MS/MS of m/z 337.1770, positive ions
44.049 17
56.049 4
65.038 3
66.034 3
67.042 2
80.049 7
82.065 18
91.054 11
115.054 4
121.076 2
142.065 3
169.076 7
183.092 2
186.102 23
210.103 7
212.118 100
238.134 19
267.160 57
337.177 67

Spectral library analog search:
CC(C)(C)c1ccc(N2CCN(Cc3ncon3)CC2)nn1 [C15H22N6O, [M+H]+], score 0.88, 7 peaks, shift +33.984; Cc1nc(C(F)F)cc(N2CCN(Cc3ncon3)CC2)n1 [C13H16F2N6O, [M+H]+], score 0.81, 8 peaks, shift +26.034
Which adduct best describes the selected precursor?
[M+H]+
Computed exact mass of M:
336.1699
Possible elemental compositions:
C18H20N6O (-0.4 ppm), C20H23F3O (-1.1 ppm), C16H29ClO5 (-1.9 ppm), C15H26F2N2O2S (+4.2 ppm); 20 CHNOPSFCl formulas within 5 ppm
From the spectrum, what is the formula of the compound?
C18H20N6O
Any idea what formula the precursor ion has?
C18H21N6O+
Canonical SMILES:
Cc1ccccc1-c1ccc(N2CCN(Cc3nnco3)CC2)nn1
Which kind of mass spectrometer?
Orbitrap ID-X, MSn scans merged into one pseudo-MS2
Which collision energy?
stepped or merged NCE 20/30/40/45/60
